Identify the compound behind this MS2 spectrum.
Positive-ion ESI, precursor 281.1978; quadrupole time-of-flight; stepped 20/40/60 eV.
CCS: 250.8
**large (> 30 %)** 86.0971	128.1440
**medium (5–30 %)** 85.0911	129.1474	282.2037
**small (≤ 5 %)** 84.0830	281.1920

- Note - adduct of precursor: [M+H]+
- Neutral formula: C14H24N4O2
- Inferred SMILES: COc1nn(C)cc1NC(=O)NC1(C)C(C)(C)C1(C)C
